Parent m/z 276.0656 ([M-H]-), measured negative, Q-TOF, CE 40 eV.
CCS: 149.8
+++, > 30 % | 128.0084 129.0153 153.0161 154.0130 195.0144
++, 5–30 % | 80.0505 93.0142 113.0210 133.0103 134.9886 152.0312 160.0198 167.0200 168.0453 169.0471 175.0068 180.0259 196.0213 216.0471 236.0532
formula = C12H11F4NO2
smiles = N(CC(F)F)(C(=O)c1c(O)cc(F)cc1F)C1CC1
